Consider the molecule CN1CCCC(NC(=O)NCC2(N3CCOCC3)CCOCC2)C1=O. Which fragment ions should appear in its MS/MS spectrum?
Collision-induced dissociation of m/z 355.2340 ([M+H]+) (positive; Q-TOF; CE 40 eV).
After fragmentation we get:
70.065 0.070 C4H8N+, 84.081 0.270 C5H10N+, 88.076 0.690 C4H10NO+, 97.065 0.134 C6H9O+, 100.076 0.038 C5H10NO+, 111.092 0.078 C6H11N2+, 114.092 0.042 C6H12NO+, 127.087 0.034 C6H11N2O+, 129.103 1.000 C6H13N2O+, 140.071 0.046 C7H10NO2+, 155.082 0.252 C7H11N2O2+, 227.139 0.303 C11H19N2O3+
Ion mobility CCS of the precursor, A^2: 182.8
